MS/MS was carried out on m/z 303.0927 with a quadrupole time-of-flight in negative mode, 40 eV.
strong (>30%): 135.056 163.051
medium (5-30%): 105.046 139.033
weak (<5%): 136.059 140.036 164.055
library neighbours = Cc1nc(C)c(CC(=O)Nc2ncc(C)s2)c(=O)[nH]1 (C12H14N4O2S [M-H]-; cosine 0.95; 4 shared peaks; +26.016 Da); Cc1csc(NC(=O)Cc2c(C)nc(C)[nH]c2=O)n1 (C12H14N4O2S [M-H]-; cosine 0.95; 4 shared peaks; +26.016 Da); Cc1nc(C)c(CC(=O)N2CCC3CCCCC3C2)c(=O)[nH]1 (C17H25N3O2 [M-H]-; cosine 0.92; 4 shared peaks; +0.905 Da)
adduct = [M-H]-
formula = C14H16N4O2S
precursor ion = C14H15N4O2S-
fragments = 163.051 C8H7N2O2-, 139.033 C6H7N2S-, 135.056 C7H7N2O-, 105.046 C6H5N2-
smiles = Cc1nc(C)c(CC(=O)Nc2nc(C3CC3)cs2)c(=O)[nH]1
name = N-(4-cyclopropyl-1,3-thiazol-2-yl)-2-(2,4-dimethyl-6-oxo-1,6-dihydropyrimidin-5-yl)acetamide
